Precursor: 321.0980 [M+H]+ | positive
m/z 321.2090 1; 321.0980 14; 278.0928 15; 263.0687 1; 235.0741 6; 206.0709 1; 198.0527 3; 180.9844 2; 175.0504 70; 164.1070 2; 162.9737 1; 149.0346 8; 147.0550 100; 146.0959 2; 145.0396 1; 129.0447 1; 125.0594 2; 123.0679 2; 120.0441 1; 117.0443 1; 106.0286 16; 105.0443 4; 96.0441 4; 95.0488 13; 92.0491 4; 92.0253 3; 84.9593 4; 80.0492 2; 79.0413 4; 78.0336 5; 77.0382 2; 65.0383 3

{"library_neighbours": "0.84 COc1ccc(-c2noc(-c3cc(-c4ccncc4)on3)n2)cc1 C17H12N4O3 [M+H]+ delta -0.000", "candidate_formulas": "C17H12N4O3 (-0.7 ppm), C8H18ClFN4O6 (+2.6 ppm), C11H18Cl2N6O (-3.7 ppm), C11H23Cl2FN2OS (+4.7 ppm); 39 CHNOPSFCl formulas within 5 ppm", "formula": "C17H12N4O3", "precursor_ion": "C17H13N4O3+", "name": "3-{3-[3-(4-methoxyphenyl)-1,2,4-oxadiazol-5-yl]-1,2-oxazol-5-yl}pyridine", "smiles": "COc1ccc(-c2noc(-c3cc(-c4cccnc4)on3)n2)cc1", "instrument": "Orbitrap ID-X", "collision_energy": "merged NCE 20/30/60"}
